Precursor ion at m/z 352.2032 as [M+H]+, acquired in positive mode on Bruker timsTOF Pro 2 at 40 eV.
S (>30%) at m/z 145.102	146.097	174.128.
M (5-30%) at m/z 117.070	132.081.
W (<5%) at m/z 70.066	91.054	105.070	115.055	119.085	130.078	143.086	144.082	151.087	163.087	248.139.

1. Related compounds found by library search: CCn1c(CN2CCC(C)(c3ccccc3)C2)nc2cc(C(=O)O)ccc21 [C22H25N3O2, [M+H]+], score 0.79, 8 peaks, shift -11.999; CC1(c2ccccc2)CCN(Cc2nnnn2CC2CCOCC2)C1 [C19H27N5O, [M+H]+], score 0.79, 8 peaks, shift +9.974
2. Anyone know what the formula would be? C21H25N3O2
3. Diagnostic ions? 91.054 = benzyl/tropylium
4. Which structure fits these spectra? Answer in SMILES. C(C)(=O)Nc1cccc(NC(=O)CN2Cc3ccccc3CC2CC)c1
5. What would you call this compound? N-(3-acetamidophenyl)-2-(3-ethyl-1,2,3,4-tetrahydroisoquinolin-2-yl)acetamide
